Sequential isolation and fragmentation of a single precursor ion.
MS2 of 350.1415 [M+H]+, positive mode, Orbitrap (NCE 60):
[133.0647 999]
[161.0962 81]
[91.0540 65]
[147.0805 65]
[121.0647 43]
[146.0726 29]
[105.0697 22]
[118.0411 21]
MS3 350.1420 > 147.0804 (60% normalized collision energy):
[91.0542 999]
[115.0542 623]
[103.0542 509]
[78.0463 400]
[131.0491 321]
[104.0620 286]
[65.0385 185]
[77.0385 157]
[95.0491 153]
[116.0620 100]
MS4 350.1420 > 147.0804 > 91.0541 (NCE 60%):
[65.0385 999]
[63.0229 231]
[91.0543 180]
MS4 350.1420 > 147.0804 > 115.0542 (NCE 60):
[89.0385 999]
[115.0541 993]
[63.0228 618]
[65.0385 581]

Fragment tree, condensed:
C18H24NO4S+ -(C8H13NO3S)-> C10H11O+ -(C3H4O)-> C7H7+
C18H24NO4S+ -(C8H13NO3S)-> C10H11O+ -(CH4O)-> C9H7+
From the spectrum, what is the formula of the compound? C18H23NO4S. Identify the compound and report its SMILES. COc1ccc(C2(C(=O)N3CC4CCS(=O)(=O)C4C3)CCC2)cc1. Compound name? rac-(3aR,6aR)-5-[1-(4-methoxyphenyl)cyclobutanecarbonyl]-hexahydro-2H-1lambda6-thieno[2,3-c]pyrrole-1,1-dione.
